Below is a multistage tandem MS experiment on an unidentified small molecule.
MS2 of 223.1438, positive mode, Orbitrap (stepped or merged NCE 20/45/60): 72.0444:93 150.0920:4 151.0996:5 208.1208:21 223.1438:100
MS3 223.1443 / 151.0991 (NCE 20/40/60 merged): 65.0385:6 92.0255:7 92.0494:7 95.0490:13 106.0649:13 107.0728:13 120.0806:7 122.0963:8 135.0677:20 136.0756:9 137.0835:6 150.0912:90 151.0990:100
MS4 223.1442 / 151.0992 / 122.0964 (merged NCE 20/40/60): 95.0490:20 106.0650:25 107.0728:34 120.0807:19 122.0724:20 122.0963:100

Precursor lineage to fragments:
C12H19N2O2+, minus C3H6NO gives C9H13NO+, minus CHO gives C8H12N+
Which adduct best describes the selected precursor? [M]+. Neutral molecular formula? C12H19N2O2+. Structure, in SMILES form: CN(C)C(=O)Oc1cccc([N+](C)(C)C)c1. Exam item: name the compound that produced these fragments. Neostigmine.
